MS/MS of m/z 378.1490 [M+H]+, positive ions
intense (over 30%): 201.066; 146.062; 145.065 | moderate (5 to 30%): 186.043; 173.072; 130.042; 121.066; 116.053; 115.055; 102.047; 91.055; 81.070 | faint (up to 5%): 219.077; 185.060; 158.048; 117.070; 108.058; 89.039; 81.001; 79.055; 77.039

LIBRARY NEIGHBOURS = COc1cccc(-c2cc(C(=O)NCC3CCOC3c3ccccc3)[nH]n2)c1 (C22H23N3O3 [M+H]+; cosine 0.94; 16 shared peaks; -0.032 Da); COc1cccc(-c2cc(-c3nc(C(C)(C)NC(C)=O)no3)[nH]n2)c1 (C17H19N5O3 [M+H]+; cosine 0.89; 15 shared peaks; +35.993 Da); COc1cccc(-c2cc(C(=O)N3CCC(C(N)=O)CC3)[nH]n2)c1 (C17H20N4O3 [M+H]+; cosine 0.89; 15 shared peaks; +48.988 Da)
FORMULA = C18H23N3O4S
FRAGMENTS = 201.066 C11H9N2O2+; 186.043 C10H6N2O2+; 173.072 C10H9N2O+; 91.055 C7H7+; 81.070 C6H9+
DIAGNOSTIC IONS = 77.039 = phenyl
NAME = N-(4-methanesulfonylcyclohexyl)-3-(3-methoxyphenyl)-1H-pyrazole-5-carboxamide
SMILES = COc1cccc(-c2cc(C(=O)NC3CCC(S(C)(=O)=O)CC3)[nH]n2)c1
INSTRUMENT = Bruker timsTOF Pro 2
COLLISION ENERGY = 60 eV
CCS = 193.1
